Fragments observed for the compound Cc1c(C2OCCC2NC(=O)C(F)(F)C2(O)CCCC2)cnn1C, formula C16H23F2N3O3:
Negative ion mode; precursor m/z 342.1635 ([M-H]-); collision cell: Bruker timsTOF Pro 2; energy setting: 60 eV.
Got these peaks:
94.011=999 / 93.015=574 / 173.059=344 / 132.033=271 / 95.061=210 / 134.073=150 / 187.069=133 / 228.095=115 / 105.046=108 / 147.055=99 / 213.070=95 / 93.019=92 / 188.083=80 / 188.077=71 / 120.033=69 / 123.057=54 / 210.084=51 / 135.057=49 / 117.045=44
CCS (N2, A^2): 180.1
